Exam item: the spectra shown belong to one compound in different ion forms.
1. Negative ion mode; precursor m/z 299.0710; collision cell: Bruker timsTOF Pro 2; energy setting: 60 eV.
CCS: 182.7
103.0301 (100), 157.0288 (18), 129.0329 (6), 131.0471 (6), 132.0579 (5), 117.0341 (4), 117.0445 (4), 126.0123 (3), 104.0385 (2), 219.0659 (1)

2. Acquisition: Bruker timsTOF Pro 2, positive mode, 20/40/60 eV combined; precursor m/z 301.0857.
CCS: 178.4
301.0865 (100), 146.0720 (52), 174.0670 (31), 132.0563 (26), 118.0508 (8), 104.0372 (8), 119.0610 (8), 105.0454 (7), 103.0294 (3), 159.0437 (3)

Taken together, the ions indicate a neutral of 300.0783 from 299.0710 as [M-H]-, 300.0784 from 301.0857 as [M+H]+.
Question: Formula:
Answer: C15H13ClN4O
Question: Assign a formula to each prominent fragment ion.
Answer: from the [M-H]- precursor, 131.0471 C7H5N3-, 126.0123 C6H5ClN-, 117.0445 C7H5N2-, 117.0341 C8H5O-, 103.0301 C6H3N2-
Question: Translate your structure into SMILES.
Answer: CN(CC(=O)Nc1cccc(Cl)c1)c1ccc(C#N)nc1
